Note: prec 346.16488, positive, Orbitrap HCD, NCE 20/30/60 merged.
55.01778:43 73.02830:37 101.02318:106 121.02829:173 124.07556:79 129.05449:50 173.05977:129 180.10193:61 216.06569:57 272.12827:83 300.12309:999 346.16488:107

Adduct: [M+H]+
Formula: C19H23NO5
Fragments: 300.12309 C17H18NO4+, 173.05977 C11H9O2+, 121.02829 C7H5O2+
Smiles: CCOC(=O)CCC(=O)N1CCC2(CC1)CC(=O)c1ccccc1O2
